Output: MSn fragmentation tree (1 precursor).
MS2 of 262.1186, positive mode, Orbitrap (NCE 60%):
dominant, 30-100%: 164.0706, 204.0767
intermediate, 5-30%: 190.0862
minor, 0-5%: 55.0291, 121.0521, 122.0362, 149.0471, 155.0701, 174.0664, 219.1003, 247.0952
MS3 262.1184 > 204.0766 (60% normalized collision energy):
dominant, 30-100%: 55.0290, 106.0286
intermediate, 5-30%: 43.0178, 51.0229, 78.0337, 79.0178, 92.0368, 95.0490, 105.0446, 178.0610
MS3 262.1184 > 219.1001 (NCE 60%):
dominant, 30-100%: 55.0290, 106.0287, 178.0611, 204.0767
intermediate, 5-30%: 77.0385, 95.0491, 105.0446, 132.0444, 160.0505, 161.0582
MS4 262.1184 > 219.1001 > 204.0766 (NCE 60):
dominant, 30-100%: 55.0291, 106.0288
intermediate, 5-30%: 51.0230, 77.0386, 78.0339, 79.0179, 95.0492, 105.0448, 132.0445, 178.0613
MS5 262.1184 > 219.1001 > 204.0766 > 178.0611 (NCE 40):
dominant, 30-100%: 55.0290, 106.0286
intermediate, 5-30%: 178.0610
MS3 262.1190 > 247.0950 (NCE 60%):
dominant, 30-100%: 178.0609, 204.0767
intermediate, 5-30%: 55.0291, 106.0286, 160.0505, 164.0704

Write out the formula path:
C13H16N3O3+ -(C3H6O)-> C10H10N3O2+
C13H16N3O3+ -(C2H3O)-> C11H13N3O2+ -(CH3)-> C10H10N3O2+ -(C2H2)-> C8H8N3O2+
C13H16N3O3+ -(CH3)-> C12H13N3O3+
{"adduct": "[M+H]+", "formula": "C13H15N3O3", "smiles": "c1c(OC)cc(-c2nnc3n2CCOC3)cc1OC", "name": "3-(3,5-dimethoxyphenyl)-5H,6H,8H-[1,2,4]triazolo[3,4-c][1,4]oxazine"}
